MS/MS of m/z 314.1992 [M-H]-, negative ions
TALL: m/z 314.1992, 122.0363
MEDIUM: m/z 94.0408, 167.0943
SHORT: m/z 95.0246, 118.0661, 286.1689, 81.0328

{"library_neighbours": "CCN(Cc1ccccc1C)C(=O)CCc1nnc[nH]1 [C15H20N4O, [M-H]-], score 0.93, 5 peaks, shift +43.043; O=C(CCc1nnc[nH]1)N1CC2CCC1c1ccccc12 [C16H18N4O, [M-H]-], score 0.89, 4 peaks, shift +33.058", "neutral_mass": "315.2059", "formula": "C17H25N5O", "smiles": "CCN(Cc1ccc(CN(C)C)cc1)C(=O)CCc1nnc[nH]1", "instrument": "Bruker timsTOF Pro 2", "collision_energy": "20/40/60 eV combined", "ccs": "184.9"}
